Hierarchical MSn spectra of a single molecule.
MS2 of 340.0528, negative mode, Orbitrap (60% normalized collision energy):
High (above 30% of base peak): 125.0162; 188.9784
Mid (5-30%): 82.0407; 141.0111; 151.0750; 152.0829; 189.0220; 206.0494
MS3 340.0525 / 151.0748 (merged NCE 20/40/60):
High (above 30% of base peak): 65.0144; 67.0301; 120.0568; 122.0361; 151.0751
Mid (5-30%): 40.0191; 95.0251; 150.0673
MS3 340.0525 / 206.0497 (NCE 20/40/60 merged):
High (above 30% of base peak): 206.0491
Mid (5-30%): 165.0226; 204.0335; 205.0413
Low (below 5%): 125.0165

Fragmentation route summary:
C14H15ClN3O3S-, minus C7H6ClO2S gives C7H9N3O-
- Which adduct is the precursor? [M-H]-
- From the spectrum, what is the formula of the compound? C14H16ClN3O3S
- Can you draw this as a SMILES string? Cc1cc(S(=O)(=O)Nc2ccnn2C2CCOC2)ccc1Cl
